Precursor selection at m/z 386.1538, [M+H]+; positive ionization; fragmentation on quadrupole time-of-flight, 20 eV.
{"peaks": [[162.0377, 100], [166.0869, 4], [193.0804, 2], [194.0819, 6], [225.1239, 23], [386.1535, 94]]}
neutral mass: 385.1460
fragments: 225.1239 C11H17N2O3+, 194.0819 C10H12NO3+, 166.0869 C9H12NO2+, 162.0377 C9H8NS+
formula: C20H23N3O3S
groups: amide, imide, benzene ring, thiazole
smiles: c1ccc2nc(C(C)N(C)C(=O)CN3C(=O)CC4(CCCC4)C3=O)sc2c1
